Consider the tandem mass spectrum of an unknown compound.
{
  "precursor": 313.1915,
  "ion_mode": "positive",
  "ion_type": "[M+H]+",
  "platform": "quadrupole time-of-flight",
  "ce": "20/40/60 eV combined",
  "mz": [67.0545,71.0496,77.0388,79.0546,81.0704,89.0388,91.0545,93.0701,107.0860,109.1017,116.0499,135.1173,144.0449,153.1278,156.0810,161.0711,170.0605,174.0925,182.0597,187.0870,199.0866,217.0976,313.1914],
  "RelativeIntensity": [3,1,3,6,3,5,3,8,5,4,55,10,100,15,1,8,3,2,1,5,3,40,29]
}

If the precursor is [M+H]+, then M = 313.1915 - 1.0073 = 312.1842 Da.
Even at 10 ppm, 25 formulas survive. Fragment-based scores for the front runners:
C12H24N8S -0.8 ppm, 51%
C19H24N2O2 +1.4 ppm, 100%
C14H25ClN6 +4.2 ppm, 73%
C12H21FN8O +6.4 ppm, 61%
C17H23F3N2 +9.3 ppm, 37%
Record: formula C19H24N2O2; mass accuracy +1.4 ppm; RDBE 9; chosen by fragment support.
With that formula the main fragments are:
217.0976 C12H13N2O2+, loss of C7H12
153.1278 C10H17O+, loss of C9H8N2O
144.0449 C9H6NO+, loss of C10H19NO
135.1173 C10H15+, loss of C9H10N2O2
116.0499 C8H6N+, loss of C11H19NO2
Annotated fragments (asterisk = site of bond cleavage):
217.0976 *OCCC(*)NC(=O)c1cccc2cc[nH]c12
153.1278 *C1CCOC2(CCCCC2)C1
144.0449 *C(=O)c1cccc2cc[nH]c12
116.0499 *c1cccc2cc[nH]c12
Hence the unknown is O=C(NC1CCOC2(CCCCC2)C1)c1cccc2cc[nH]c12, corresponding to C19H24N2O2.
